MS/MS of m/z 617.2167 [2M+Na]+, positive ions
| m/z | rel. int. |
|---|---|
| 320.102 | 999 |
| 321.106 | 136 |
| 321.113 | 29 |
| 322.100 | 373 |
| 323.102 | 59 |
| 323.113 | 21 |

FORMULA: C15H20ClNO3
INSTRUMENT: Bruker timsTOF Pro 2
COLLISION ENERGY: 40 eV
CCS: 248.9
